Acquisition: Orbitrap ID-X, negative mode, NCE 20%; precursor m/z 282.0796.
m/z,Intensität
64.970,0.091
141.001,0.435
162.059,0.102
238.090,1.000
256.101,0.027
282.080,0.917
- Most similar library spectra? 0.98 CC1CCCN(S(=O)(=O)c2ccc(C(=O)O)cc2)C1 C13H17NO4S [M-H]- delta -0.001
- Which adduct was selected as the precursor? [M-H]-
- Composition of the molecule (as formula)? C13H17NO4S
- Note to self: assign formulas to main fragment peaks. 238.090 C12H16NO2S-, 162.059 C6H12NO2S-, 141.001 C6H5O2S-, 64.970 HO2S-
- Putative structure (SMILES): CC1CCN(S(=O)(=O)c2ccc(C(=O)O)cc2)CC1
